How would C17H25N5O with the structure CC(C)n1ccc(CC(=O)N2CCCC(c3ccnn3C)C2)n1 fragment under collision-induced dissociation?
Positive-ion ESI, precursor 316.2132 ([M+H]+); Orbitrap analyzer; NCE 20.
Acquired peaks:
```text
316.213 100 C17H26N5O+
298.203 3 C17H24N5+
274.167 4 C14H20N5O+
166.134 34 C9H16N3+
151.087 3 C8H11N2O+
123.092 5 C7H11N2+
```
